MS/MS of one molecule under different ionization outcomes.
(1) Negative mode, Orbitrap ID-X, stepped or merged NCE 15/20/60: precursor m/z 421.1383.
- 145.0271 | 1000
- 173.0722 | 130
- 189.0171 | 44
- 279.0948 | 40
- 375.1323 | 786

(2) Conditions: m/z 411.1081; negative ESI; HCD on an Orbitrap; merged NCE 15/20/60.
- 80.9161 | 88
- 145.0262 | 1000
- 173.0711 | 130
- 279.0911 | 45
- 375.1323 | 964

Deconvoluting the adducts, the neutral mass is 376.1401 from 421.1383 as [M+HCOO]-, 376.1387 from 411.1081 as [M+Cl]-.
Based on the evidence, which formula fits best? C20H19F3N2O2. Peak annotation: from the [M+Cl]- precursor, 375.1323 C20H18F3N2O2-; 173.0711 C10H9N2O-; 145.0262 C7H4F3-. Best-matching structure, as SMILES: CCC(=O)N1CCCc2ccc(NC(=O)c3ccccc3C(F)(F)F)cc21.
